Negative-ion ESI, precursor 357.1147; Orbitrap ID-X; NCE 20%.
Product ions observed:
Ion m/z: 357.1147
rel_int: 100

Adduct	[M+Cl]-
Formula	C17H23ClN2O2
